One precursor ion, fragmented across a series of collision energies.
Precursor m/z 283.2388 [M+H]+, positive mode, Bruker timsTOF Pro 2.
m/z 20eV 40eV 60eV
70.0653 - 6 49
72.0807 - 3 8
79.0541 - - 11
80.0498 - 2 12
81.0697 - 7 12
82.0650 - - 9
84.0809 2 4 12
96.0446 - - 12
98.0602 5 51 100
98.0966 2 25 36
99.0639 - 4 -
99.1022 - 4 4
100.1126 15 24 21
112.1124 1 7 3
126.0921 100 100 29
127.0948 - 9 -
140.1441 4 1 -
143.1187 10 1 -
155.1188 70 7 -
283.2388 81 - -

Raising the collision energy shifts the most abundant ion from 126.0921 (C7H12NO+) to 98.0602 (C5H8NO+).
{"formula": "C16H30N2O2", "smiles": "C=C(C)CN(CC)C(=O)NCC1CCOC1C(C)(C)C"}
